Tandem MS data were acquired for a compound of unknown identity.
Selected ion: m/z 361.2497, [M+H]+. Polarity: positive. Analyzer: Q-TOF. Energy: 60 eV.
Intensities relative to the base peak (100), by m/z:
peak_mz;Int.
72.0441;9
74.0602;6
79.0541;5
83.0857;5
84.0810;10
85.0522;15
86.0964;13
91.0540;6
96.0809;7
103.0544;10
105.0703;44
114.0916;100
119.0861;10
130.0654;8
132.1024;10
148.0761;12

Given [M+H]+, one obtains M = 361.2497 - 1.0073 = 360.2424 Da.
The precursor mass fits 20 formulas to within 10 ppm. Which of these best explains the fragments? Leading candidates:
C14H32N8OS +1.2 ppm, 80%
C21H32N2O3 +3.1 ppm, 95%
C15H33N6O2P +6.0 ppm, 84%
C16H30F2N6O -6.9 ppm, 82%
C14H29FN8O2 +7.4 ppm, 86%
We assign C21H32N2O3, which fits the MS/MS peaks best (+3.1 ppm; RDBE = 7).
Here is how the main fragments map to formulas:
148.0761 C9H10NO+, loss of C12H23NO2
114.0916 C6H12NO+, loss of C15H21NO2
105.0703 C8H9+, loss of C13H24N2O3
86.0964 C5H12N+, loss of C16H21NO3
85.0522 C4H7NO+, loss of C17H26NO2
On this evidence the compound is N-[2-(4-cyclohexylphenyl)ethyl]-2-(1-hydroxyethyl)morpholine-4-carboxamide (C21H32N2O3), SMILES CC(O)C1CN(C(=O)NCCc2ccc(C3CCCCC3)cc2)CCO1.
Note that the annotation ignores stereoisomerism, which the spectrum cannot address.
